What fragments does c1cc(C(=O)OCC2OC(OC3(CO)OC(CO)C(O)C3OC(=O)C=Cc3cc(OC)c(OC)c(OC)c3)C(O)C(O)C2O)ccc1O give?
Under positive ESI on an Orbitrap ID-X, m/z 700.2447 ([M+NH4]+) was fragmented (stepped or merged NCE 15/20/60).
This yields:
mass/charge:
121.0282; 139.0388; 147.0439; 162.0673; 163.0389; 175.0391; 178.0624; 189.0545; 190.0624; 191.0338; 193.0859; 206.0574; 221.0810; 283.0813; 301.0920; 383.1336
Int.:
0.201; 0.028; 0.040; 0.059; 0.029; 0.026; 0.065; 0.024; 0.285; 0.070; 0.202; 0.115; 0.791; 0.232; 0.053; 1.000
assignment:
C7H5O2+; C7H7O3+; C9H7O2+; C10H10O2+; C9H7O3+; C10H7O3+; C10H10O3+; C11H9O3+; C11H10O3+; C10H7O4+; C11H13O3+; C11H10O4+; C12H13O4+; C13H15O7+; C13H17O8+; C18H23O9+
